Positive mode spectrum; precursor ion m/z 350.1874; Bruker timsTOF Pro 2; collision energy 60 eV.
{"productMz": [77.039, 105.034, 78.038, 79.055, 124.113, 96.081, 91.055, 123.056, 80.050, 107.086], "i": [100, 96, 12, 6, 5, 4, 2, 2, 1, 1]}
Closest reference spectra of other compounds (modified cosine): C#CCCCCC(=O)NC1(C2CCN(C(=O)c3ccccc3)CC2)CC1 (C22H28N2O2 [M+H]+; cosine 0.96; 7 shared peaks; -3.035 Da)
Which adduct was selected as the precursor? [M+H]+
Neutral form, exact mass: 349.1790
Assigned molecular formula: C21H23N3O2
MS2 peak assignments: 124.113 C8H14N+; 105.034 C7H5O+; 96.081 C6H10N+; 79.055 C6H7+; 77.039 C6H5+
Are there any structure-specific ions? 105.034 = benzoyl; 77.039 = phenyl
What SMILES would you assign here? c1ncccc1C(=O)NC12CCCC1N(C(=O)c1ccccc1)CCC2
